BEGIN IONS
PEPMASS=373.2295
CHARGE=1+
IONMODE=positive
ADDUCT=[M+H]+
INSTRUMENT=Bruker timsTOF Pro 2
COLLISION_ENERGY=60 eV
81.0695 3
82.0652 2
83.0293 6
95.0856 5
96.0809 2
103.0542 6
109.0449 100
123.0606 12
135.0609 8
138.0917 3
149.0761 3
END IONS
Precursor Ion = C22H30FN2O2+
Fragments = 135.0609 C9H8F+, 123.0606 C8H8F+, 109.0449 C7H6F+, 103.0542 C8H7+, 95.0856 C7H11+
Formula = C22H29FN2O2
Smiles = O=C1CCC(NC(=O)C2(Cc3cccc(F)c3)CCCCC2)C2(CCC2)N1
Name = 1-[(3-fluorophenyl)methyl]-N-{6-oxo-5-azaspiro[3.5]nonan-9-yl}cyclohexane-1-carboxamide
